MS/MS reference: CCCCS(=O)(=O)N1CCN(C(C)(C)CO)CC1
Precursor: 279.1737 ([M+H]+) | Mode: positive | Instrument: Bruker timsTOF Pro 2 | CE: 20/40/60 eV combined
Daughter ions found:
large	85.076 207.117 279.174
medium	86.084 87.092 209.114
small	73.065
